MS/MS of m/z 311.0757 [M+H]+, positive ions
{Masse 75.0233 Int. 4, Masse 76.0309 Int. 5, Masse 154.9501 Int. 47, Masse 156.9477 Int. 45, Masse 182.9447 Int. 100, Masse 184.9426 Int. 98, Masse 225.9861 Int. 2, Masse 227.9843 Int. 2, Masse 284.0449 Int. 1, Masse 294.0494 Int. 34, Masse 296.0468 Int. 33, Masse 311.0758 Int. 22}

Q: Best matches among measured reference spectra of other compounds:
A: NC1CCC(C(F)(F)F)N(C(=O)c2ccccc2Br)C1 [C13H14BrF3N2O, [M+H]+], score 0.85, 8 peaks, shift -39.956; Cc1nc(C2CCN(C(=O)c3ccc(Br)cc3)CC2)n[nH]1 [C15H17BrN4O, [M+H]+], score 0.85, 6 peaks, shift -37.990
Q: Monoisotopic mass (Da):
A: 310.0681
Q: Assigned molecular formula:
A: C14H19BrN2O
Q: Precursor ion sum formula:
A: C14H20BrN2O+
Q: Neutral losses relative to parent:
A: H3N (ammonia) to 294.0494
Q: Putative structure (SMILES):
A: CC(N)C1CCCN(C(=O)c2ccccc2Br)C1
Q: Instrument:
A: Bruker timsTOF Pro 2
Q: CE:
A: 20/40/60 eV combined
Q: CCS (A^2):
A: 159.0
